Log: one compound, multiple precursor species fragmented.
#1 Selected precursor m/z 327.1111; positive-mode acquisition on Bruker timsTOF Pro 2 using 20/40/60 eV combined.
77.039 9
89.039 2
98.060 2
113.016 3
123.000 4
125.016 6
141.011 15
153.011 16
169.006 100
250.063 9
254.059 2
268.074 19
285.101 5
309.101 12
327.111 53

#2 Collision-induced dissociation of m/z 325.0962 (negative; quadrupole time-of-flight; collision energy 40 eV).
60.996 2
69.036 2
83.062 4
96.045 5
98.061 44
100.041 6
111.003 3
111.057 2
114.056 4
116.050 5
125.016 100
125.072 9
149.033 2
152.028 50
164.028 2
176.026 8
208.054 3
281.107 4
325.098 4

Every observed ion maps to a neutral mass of 326.1038 from 327.1111 as [M+H]+, 326.1035 from 325.0962 as [M-H]-.
{"formula": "C15H19ClN2O4", "fragments": "from the [M-H]- precursor, 176.026 C10H7ClN-; 152.028 C8H7ClN-; 125.072 C6H9N2O-; 125.016 C7H6Cl-; 98.061 C5H8NO-", "smiles": "CC(=O)NCC1CN(Cc2cc(C(=O)O)ccc2Cl)CCO1"}
